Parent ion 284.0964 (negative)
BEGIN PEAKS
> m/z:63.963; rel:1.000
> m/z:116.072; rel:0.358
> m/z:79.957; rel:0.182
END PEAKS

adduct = [M-H]-
candidate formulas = C13H19NO4S (+0.7 ppm), C6H14ClF2N9 (+2.8 ppm), C14H15N5S (-4.0 ppm), C15H21Cl2N (-5.0 ppm), C11H22ClFNO2P (-8.4 ppm); 28 CHNOPSFCl formulas within 10 ppm
formula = C13H19NO4S
fragments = 116.072 C5H10NO2-, 79.957 O3S-, 63.963 O2S-
groups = carboxylic acid; sulfonamide; benzene ring
smiles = CCCN(CC(=O)O)S(=O)(=O)Cc1ccc(C)cc1
instrument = Bruker timsTOF Pro 2
collision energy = 60 eV
ccs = 166.6
